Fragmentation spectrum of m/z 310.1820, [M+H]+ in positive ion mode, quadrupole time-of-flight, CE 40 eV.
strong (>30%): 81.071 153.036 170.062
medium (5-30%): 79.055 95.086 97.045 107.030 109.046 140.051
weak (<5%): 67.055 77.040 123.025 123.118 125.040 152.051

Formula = C17H24FNO3
Smiles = C1(C(CCO)NC(=O)c2ccc(CO)c(F)c2)CCCCC1
